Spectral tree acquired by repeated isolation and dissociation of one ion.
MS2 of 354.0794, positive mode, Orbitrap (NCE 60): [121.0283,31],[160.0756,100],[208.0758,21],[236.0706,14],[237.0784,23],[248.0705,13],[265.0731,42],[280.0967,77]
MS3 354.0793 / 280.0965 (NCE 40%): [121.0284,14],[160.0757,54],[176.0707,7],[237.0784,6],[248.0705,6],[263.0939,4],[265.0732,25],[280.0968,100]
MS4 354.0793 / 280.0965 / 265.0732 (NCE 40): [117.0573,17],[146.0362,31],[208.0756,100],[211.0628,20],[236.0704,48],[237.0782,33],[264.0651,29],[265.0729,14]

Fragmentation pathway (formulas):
C19H16NO4S+, minus C2H2OS gives C17H14NO3+, minus CH3 gives C16H11NO3+
- Give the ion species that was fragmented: [M+H]+
- Neutral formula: C19H15NO4S
- What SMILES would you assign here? COc1ccc(N2C=C3C(=O)c4ccccc4OC3SCC2=O)cc1
